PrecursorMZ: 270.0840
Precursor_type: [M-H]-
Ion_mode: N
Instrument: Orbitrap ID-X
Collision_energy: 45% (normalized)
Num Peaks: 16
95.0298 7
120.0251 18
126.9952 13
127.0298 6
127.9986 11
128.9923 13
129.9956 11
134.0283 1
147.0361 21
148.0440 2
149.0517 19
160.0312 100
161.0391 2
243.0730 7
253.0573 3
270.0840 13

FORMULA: C15H11F2N3
SMILES: Fc1ccc2ncnc(NCc3ccc(F)cc3)c2c1
NAME: Spautin-1
